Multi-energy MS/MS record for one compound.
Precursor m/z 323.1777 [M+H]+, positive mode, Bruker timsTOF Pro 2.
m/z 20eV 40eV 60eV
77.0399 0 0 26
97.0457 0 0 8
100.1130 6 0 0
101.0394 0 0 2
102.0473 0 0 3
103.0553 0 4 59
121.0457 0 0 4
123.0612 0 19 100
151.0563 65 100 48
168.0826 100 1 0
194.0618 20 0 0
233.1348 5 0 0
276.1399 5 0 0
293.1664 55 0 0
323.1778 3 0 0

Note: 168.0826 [C9H11FNO+] is the top peak at low CE, replaced by 123.0612 [C8H8F+] once the energy is high.
1. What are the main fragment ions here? 293.1664 C16H22FN2O2+, 194.0618 C10H9FNO2+, 168.0826 C9H11FNO+, 151.0563 C9H8FO+, 123.0612 C8H8F+
2. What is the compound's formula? C17H23FN2O3
3. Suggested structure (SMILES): C=CCC(CC)NC(=O)NCCc1cc(F)cc2c1OCOC2
4. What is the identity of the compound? 1-[2-(6-fluoro-2,4-dihydro-1,3-benzodioxin-8-yl)ethyl]-3-(hex-5-en-3-yl)urea
